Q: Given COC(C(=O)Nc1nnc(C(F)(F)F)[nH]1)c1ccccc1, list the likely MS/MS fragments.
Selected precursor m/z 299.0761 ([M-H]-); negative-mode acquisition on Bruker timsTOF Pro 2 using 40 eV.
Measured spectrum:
Intense (30-100%): 151.023 [C3H2F3N4-] 177.003 [C4F3N4O-]
Moderate (5-30%): 150.016
Faint (0-5%): 103.011 [C3HF2N2-]
Ion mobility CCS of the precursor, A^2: 164.2
